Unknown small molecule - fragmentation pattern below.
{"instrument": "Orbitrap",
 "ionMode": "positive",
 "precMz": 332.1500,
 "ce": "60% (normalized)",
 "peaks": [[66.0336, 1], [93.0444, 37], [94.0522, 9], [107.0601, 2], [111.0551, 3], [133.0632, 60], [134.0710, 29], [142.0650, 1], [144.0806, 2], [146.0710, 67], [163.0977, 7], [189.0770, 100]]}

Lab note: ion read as [M+H]+, so M = 332.1500 - 1.0073 = 331.1427 Da.
5 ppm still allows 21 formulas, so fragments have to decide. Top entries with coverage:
C19H17N5O -1.8 ppm, 100%
C14H17F4N5 +2.2 ppm, 68%
C11H19ClFN9 -2.6 ppm, 99%
Best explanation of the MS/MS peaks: C19H17N5O (-1.8 ppm, RDBE 14).
Interpreting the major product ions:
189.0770 C9H9N4O+, loss of C10H9N
163.0977 C8H11N4+, loss of C11H7NO
146.0710 C8H8N3+, loss of C11H10N2O
134.0710 C7H8N3+, loss of C12H10N2O
133.0632 C7H7N3+, loss of C12H11N2O
Assign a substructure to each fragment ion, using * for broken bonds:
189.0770 *C(=O)NCCc1nnc2ccccn12
163.0977 *NCCc1nnc2ccccn12
146.0710 *CCc1nnc2ccccn12
134.0710 *Cc1nnc2ccccn12
Spectrum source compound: O=C(NCCc1nnc2ccccn12)Nc1cccc2ccccc12, C19H17N5O.
